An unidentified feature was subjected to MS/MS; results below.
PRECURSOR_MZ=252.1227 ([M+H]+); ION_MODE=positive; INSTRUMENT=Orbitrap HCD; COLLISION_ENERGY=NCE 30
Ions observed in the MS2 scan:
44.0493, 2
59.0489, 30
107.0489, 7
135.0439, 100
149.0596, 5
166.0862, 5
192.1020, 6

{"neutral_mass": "251.1158", "fragments": "135.0439 C8H7O2+; 107.0489 C7H7O+; 59.0489 C3H7O+", "formula": "C13H17NO4", "rdbe": "6", "groups": "carboxylic acid, amide, methoxy, benzene ring", "smiles": "COC(C)C(=O)N(C)Cc1ccc(C(=O)O)cc1"}
